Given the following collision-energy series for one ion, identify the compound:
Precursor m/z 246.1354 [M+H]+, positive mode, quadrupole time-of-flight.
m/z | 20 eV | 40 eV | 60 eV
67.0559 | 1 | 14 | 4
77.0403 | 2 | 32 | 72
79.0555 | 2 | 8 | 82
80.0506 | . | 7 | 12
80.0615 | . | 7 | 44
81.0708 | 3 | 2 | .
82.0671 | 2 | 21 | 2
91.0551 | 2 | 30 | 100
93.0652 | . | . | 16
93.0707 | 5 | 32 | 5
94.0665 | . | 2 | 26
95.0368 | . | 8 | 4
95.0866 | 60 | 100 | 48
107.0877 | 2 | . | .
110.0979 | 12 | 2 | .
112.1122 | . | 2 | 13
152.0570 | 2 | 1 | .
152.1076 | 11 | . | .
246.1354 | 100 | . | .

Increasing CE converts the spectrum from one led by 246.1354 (C12H16N5O+) to one led by 91.0551 (C7H7+).
Neutral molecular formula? C12H15N5O
Which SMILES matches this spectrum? N#Cc1ncn(CC(=O)NCC2(C3CC3)CC2)n1
